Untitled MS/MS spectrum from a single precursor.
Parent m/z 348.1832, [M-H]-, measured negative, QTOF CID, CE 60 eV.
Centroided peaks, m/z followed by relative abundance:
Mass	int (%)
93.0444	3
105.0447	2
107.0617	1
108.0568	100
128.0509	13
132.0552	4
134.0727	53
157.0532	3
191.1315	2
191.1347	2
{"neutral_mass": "349.1903", "precursor_ion": "C20H22N5O-", "fragments": "134.0727 C7H8N3-; 128.0509 C9H6N-; 108.0568 C5H6N3-", "formula": "C20H23N5O", "rdbe": "12", "groups": "amide; aniline nitrogen; benzene ring; indole; piperidine", "smiles": "Cc1ccc(NC2CCN(C(=O)Cc3c[nH]c4ccccc34)CC2)nn1"}
